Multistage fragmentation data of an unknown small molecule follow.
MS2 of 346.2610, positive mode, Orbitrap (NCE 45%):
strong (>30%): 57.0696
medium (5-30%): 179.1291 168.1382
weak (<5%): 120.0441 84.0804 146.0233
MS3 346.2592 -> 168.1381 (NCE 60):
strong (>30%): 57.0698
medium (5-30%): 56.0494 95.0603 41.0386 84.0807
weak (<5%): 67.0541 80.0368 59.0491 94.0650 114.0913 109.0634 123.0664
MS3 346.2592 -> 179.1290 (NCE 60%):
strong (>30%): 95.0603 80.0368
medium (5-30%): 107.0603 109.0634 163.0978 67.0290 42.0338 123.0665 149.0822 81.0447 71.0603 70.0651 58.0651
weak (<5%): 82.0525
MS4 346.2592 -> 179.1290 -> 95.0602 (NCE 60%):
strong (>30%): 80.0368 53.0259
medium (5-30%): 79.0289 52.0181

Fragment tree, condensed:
C19H32N5O+ -(C9H14N4)-> C10H18NO+
C19H32N5O+ -(C10H17NO)-> C9H15N4+
adduct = [M+H]+
formula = C19H31N5O
smiles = CN(C)c1cc(N(C2CC2)C2CCN(C(=O)C(C)(C)C)CC2)ncn1
